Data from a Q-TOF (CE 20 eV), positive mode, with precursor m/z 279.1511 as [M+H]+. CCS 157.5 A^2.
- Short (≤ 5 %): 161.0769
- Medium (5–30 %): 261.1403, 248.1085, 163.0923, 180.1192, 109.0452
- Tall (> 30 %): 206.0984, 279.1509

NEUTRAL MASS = 278.1431
CANDIDATE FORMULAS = C17H23ClO (+0.3 ppm), C16H23O2P (+0.9 ppm), C15H19FN2O2 (+2.8 ppm); 14 CHNOPSFCl formulas within 10 ppm
FORMULA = C15H19FN2O2
RDBE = 7
GROUPS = amide, benzene ring, pyrrolidine, aryl fluoride
NAME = 3-{3-[(4-fluorophenyl)methyl]pyrrolidin-1-yl}-N-methyl-3-oxopropanamide
SMILES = C1CN(C(=O)CC(=O)NC)CC1Cc1ccc(F)cc1
